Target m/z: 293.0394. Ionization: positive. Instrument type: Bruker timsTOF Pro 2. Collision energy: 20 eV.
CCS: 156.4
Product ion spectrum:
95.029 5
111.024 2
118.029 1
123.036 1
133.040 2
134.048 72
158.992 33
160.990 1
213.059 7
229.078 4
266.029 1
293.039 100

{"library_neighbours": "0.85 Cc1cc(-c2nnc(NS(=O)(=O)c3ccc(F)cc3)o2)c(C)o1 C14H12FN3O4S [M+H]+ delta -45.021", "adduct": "[M+H]+", "candidate_formulas": "C7H8F4N2O6 (+0.9 ppm), C13H9FN2O3S (+1.1 ppm), C8H10ClFN6OS (+4.1 ppm), C12H14ClFO3S (-5.1 ppm), C9H15ClF2O4S (-9.0 ppm); 69 CHNOPSFCl formulas within 10 ppm", "formula": "C13H9FN2O3S", "precursor_ion": "C13H10FN2O3S+", "smiles": "O=S(=O)(Nc1noc2ccccc12)c1ccccc1F"}
